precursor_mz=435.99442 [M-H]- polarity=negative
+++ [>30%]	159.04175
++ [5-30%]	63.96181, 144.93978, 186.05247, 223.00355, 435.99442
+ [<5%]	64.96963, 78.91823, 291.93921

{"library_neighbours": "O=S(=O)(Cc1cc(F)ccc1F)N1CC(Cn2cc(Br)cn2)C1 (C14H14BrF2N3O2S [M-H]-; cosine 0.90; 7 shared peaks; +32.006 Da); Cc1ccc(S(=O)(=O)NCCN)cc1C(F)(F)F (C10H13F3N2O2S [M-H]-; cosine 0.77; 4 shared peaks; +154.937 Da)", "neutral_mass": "437.0020", "formula": "C15H15BrF3N3O2S", "fragments": "64.96963 HO2S-, 63.96181 O2S-", "groups": "sulfonamide; benzene ring; pyrazole; trifluoromethyl; aryl bromide", "smiles": "n1(CC2CN(S(=O)(=O)Cc3ccc(C(F)(F)F)cc3)C2)cc(Br)cn1", "instrument": "Orbitrap ID-X", "collision_energy": "NCE 30%"}
